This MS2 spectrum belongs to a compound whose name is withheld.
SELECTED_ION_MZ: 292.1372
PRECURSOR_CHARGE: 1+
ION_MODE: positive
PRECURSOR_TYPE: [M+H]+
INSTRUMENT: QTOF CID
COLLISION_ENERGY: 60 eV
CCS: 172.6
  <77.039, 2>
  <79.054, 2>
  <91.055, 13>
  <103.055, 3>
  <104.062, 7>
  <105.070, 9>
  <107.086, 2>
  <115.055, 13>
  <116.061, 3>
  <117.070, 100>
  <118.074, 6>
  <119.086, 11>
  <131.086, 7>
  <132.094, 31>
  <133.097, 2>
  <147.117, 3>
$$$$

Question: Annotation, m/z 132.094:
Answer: C10H12+
Question: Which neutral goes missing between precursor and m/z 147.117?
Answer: C5H7NO2S
Question: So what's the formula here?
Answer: C16H21NO2S
Question: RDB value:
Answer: 7
Question: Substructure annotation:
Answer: benzene ring
Question: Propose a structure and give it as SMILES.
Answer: Cc1cc(CS(=O)Cc2ccc(C(C)(C)C)cc2)no1
